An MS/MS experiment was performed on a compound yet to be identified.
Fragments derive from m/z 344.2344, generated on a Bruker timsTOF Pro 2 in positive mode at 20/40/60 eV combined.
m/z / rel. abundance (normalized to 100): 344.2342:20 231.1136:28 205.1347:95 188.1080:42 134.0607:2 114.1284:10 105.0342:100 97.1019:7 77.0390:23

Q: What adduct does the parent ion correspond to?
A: [M+H]+
Q: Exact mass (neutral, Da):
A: 343.2260
Q: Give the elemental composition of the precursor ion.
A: C20H30N3O2+
Q: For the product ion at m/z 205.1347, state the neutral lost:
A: C8H13NO
Q: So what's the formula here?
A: C20H29N3O2
Q: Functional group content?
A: amide; urea; benzene ring; piperidine
Q: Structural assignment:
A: CC1(CNC(=O)NC2CCN(C(=O)c3ccccc3)CC2)CCCC1
